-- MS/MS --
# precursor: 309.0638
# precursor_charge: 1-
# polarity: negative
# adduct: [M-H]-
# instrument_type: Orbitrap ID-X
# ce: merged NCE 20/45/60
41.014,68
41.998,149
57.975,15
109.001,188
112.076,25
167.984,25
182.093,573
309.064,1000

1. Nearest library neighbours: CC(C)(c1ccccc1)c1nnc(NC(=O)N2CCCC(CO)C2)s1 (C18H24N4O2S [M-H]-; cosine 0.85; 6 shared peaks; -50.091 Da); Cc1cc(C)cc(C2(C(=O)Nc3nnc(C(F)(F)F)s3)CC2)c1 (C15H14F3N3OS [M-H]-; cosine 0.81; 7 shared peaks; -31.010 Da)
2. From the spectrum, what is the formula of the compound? C10H13F3N4O2S
3. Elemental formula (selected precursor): C10H12F3N4O2S-
4. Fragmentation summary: 41.998 CNO-, 41.014 CHN2-
5. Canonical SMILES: O=C(Nc1nnc(C(F)(F)F)s1)N1CCC(CO)CC1
